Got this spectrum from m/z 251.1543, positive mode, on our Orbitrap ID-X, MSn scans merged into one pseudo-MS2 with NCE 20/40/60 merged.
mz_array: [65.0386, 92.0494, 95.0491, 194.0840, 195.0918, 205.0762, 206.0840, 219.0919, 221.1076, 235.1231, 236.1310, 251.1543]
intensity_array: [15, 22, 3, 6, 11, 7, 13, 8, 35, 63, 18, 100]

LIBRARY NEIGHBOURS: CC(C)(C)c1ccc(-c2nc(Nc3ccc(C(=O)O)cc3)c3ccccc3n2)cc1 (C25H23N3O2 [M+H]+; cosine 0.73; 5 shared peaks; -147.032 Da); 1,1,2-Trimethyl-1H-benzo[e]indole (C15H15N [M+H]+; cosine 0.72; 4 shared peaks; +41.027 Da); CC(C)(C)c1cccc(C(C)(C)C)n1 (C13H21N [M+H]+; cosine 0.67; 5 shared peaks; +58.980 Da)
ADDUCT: [M+H]+
FORMULA: C17H18N2
SMILES: CC(C)(C)c1ccc(-c2nc3ccccc3[nH]2)cc1
